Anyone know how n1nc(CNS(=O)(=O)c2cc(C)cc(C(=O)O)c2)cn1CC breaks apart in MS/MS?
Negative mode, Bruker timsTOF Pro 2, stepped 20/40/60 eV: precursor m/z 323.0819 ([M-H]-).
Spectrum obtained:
Peak m/z	Relative intensity	label
170.0284	1.00	C7H8NO2S-
323.0819	0.57	C13H15N4O4S-
279.0918	0.50	C12H15N4O2S-
155.0173	0.30	C7H7O2S-
106.0654	0.21
221.0386	0.14
251.0603	0.09	C10H11N4O2S-
251.0856	0.06
96.0557	0.05	C4H6N3-
79.9800	0.03	H2NO2S-
97.0763	0.03
107.0494	0.03	C7H7O-
CCS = 180.6
